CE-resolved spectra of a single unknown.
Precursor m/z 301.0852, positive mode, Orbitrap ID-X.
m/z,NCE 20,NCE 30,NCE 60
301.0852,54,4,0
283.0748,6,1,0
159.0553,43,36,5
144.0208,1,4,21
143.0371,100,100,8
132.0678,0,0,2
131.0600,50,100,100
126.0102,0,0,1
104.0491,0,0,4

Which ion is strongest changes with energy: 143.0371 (C6H8ClN2+) at the low end, 131.0600 (C8H7N2+) at the high end.
Which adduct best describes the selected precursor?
[M+H]+
MS2 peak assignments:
159.0553 C9H7N2O+, 143.0371 C6H8ClN2+, 131.0600 C8H7N2+
Proposed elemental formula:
C15H13ClN4O
Elucidated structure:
O=C(Cc1c[nH]c2ncccc12)NCc1cc(Cl)ccn1
